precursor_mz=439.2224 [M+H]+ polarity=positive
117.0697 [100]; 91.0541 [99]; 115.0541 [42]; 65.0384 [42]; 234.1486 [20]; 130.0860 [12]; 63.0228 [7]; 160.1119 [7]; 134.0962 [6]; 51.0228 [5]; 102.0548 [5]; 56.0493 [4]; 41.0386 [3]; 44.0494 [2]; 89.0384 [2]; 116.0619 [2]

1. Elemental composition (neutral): C25H30N2O5
2. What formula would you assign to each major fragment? 234.1486 C14H20NO2+; 117.0697 C9H9+; 115.0541 C9H7+; 91.0541 C7H7+; 65.0384 C5H5+
3. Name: quinapril
4. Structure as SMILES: c1ccc2c(c1)CC(C(=O)O)N(C(=O)C(C)NC(CCc1ccccc1)C(=O)OCC)C2
5. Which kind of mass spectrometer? Orbitrap ID-X, MSn scans merged into one pseudo-MS2
6. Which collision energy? NCE 20/30/40/60 merged
